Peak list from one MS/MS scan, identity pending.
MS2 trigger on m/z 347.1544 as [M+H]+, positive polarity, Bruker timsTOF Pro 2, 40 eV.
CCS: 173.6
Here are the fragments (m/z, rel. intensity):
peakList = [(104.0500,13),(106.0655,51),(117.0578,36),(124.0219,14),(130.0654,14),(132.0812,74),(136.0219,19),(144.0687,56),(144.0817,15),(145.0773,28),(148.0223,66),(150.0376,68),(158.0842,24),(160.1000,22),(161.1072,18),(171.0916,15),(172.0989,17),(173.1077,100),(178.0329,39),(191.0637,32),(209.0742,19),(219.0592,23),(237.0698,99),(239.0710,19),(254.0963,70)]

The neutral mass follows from [M+H]+ as 347.1544 - 1.0073 = 346.1471 Da.
Of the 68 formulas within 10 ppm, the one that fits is C17H22N4O2S (+2.2 ppm, RDBE 9).
Fragment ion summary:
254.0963 C11H16N3O2S+, loss of C6H7N
237.0698 C11H13N2O2S+, loss of C6H10N2
178.0329 C9H8NOS+, loss of C8H15N3O
173.1077 C11H13N2+, loss of C6H10N2O2S
150.0376 C8H8NS+, loss of C9H15N3O2
148.0223 C8H6NS+, loss of C9H17N3O2
144.0687 C9H8N2+, loss of C8H15N2O2S
132.0812 C9H10N+, loss of C8H13N3O2S
106.0655 C7H8N+, loss of C10H15N3O2S
Pieces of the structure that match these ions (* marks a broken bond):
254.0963 *CN1CCN(c2ccccc2S(N)(=O)=O)CC1
237.0698 *CN1CCN(c2ccccc2S(*)(=O)=O)CC1
173.1077 *CN1CCN(c2ccccc2*)CC1
106.0655 *CCc1ccncc1
The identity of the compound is NS(=O)(=O)c1ccccc1N1CCN(CCc2ccncc2)CC1, formula C17H22N4O2S.
